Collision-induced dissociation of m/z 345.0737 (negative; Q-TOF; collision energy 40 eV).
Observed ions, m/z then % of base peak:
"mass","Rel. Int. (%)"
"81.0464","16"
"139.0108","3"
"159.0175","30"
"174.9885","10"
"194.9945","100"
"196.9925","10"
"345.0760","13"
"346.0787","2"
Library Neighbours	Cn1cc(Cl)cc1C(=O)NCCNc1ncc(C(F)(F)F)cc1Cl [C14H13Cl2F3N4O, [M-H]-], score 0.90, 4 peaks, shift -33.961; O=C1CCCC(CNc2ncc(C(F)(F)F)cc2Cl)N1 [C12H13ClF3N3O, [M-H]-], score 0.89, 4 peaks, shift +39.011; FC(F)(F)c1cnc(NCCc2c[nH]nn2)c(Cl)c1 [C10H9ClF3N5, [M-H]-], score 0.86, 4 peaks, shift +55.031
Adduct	[M-H]-
Neutral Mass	346.0808
Candidate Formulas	C14H14ClF3N4O (+0.4 ppm), C15H12F2N6S (-0.7 ppm), C11H24Cl2N4S2 (-2.8 ppm), C18H19O3PS (+5.0 ppm); 111 CHNOPSFCl formulas within 10 ppm
Formula	C14H14ClF3N4O
Fragments	194.9945 C6H3ClF3N2-; 159.0175 C6H2F3N2-; 81.0464 C4H5N2-
Groups	pyridine, pyrazole, trifluoromethyl, aryl chloride
Smiles	Cn1nccc1C1OCCC1Nc1ncc(C(F)(F)F)cc1Cl
Name	3-chloro-N-[(2S,3S)-2-(1-methyl-1H-pyrazol-5-yl)oxolan-3-yl]-5-(trifluoromethyl)pyridin-2-amine
